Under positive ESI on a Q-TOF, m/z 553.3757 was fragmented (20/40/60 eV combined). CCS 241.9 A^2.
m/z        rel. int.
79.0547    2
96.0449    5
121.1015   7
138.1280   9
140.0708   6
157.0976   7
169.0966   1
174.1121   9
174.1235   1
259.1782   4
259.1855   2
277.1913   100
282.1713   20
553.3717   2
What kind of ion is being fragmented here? [2M+H]+. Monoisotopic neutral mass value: 276.1838. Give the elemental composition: C16H24N2O2. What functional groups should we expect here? amide, lactam. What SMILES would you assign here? O=C1CCC(CC(=O)NCC2CC3C=CC2CC3)CN1.
